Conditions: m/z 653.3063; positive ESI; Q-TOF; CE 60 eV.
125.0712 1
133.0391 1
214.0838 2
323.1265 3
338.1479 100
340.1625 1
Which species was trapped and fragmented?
[2M+Na]+
So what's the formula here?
C17H21N3O3
What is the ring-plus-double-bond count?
9
Annotation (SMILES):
COc1cccc2c1C(C(=O)NCc1cn(C)nc1OC)CC2
Known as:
7-methoxy-N-[(3-methoxy-1-methyl-1H-pyrazol-4-yl)methyl]-2,3-dihydro-1H-indene-1-carboxamide
